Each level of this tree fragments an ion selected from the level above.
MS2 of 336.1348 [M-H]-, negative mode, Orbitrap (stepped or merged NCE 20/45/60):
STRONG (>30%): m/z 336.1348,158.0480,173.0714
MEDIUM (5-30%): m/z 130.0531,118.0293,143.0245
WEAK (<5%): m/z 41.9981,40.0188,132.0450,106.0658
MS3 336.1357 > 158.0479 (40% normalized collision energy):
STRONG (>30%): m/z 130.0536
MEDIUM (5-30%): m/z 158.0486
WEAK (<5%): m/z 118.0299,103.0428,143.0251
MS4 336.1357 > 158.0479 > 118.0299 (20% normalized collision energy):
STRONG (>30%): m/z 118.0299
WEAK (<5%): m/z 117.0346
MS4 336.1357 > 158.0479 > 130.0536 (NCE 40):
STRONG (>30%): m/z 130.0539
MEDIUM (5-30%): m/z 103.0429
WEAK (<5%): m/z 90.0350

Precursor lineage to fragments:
C19H18N3O3- -(C10H12NO2)-> C9H6N2O- -(C2H2N)-> C7H4NO-
C19H18N3O3- -(C10H12NO2)-> C9H6N2O- -(CO)-> C8H6N2-
Q: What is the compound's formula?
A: C19H19N3O3
Q: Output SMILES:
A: c1(C(=O)Nc2cc(CO)ccc2C)cc(-c2cccc(OC)c2)n[nH]1
